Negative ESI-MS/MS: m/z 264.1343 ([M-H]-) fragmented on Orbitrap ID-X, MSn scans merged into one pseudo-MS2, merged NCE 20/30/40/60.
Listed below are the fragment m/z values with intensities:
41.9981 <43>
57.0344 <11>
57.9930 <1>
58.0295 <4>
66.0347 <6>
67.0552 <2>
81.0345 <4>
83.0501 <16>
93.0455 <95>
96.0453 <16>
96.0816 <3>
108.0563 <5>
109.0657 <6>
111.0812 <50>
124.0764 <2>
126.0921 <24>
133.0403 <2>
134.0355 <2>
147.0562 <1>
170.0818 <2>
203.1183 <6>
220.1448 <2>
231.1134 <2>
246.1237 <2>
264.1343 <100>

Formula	C13H19N3O3
Diagnostic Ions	41.9981 = cyanate
Smiles	O=C(CCCCCCC(=O)Nc1cccnc1)NO
Name	pyroxamide
